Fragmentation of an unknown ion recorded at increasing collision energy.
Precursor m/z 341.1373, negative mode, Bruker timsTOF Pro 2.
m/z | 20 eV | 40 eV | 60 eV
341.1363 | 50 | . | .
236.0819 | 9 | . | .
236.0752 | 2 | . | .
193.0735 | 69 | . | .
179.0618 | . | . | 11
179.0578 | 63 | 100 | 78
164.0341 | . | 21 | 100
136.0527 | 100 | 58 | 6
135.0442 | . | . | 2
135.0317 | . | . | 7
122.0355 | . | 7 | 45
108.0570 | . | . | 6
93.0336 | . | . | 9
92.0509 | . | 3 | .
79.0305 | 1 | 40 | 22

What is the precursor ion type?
[M-H]-
Best-fit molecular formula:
C16H18N6O3
Molecular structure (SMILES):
Cn1c(=O)c2c(ncn2CC(=O)NCCc2ccccn2)n(C)c1=O
